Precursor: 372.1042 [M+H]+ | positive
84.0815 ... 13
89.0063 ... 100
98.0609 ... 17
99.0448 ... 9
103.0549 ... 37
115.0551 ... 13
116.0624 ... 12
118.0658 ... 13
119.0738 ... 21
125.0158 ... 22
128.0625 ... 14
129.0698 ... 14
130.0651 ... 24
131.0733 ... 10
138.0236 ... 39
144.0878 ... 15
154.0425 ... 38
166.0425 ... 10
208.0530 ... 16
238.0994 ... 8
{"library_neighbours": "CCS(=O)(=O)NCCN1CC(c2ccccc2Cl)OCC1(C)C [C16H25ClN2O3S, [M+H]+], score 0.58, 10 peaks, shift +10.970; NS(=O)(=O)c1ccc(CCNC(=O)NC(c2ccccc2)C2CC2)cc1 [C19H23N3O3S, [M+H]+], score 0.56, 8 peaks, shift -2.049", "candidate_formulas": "C15H18F5NO2S (-2.5 ppm), C17H22ClNO4S (+3.0 ppm), C10H16ClF6N5O (+5.8 ppm), C10H19ClFN7O3S (+7.2 ppm), C21H13F4NO (+9.7 ppm); 122 CHNOPSFCl formulas within 10 ppm", "formula": "C17H22ClNO4S", "fragments": "208.0530 C11H11ClNO+, 154.0425 C8H9ClN+, 130.0651 C9H8N+, 125.0158 C7H6Cl+, 119.0738 C8H9N+, 103.0549 C8H7+, 98.0609 C5H8NO+, 89.0063 C3H5OS+", "diagnostic_ions": "125.0158 = chlorobenzyl", "name": "1-[2-(3-chlorophenyl)morpholin-4-yl]-2-(cyclopropanesulfonyl)-2-methylpropan-1-one", "smiles": "CC(C)(C(=O)N1CCOC(c2cccc(Cl)c2)C1)S(=O)(=O)C1CC1", "instrument": "Bruker timsTOF Pro 2", "collision_energy": "60 eV", "ccs": "184.6"}
